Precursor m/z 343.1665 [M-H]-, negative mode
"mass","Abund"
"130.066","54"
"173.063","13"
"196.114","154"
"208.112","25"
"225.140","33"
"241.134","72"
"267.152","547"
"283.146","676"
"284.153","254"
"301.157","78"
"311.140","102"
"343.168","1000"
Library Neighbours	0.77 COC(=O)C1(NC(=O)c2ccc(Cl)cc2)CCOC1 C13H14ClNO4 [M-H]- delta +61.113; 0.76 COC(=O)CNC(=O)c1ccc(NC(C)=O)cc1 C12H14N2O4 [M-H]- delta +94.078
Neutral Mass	344.1736
Candidate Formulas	C19H24N2O4 (+0.5 ppm), C16H28ClF3O2 (+2.3 ppm), C18H29ClO4 (-4.8 ppm), C13H29ClN2O6 (+6.9 ppm); 51 CHNOPSFCl formulas within 10 ppm
Formula	C19H24N2O4
Precursor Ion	C19H23N2O4-
Fragments	284.153 C17H20N2O2-, 283.146 C17H19N2O2-, 267.152 C17H19N2O-
Smiles	COC(=O)C1(NC(=O)C2CCN(C(C)=O)CC2)CCc2ccccc21
Instrument	Bruker timsTOF Pro 2
Collision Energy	20 eV
Ccs	197.2
